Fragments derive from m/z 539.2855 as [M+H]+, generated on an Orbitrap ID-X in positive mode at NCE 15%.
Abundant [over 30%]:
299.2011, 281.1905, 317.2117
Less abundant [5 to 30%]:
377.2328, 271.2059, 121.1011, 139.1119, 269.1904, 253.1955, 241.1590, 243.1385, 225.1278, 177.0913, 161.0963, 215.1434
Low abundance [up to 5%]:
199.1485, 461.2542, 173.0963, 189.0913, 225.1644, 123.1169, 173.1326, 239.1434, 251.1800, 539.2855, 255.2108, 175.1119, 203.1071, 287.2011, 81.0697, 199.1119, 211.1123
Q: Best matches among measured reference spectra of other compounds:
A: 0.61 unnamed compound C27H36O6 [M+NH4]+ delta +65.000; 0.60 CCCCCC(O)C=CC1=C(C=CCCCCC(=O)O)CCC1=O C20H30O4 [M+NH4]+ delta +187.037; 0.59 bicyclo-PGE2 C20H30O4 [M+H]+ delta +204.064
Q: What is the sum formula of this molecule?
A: C28H42O10
Q: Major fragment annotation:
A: 377.2328 C22H33O5+; 317.2117 C20H29O3+; 299.2011 C20H27O2+; 281.1905 C20H25O+; 271.2059 C19H27O+
Q: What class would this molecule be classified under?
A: Prenol lipids / Terpene glycosides
Q: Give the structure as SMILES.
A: CC(=O)OC12CC(C)C(O)C1C=C(COC1OC(CO)C(O)C(O)C1O)CCC1C(C=C(C)C2=O)C1(C)C
